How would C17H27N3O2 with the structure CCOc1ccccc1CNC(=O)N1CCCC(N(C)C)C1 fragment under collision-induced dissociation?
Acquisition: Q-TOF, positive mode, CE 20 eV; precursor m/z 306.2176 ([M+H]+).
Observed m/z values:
**Large [above 30% of base peak]** 306.2181; 135.0814; 84.0810
**Medium [5-30%]** 261.1604; 170.1297; 155.1188
**Small [below 5%]** 218.1540; 129.1392
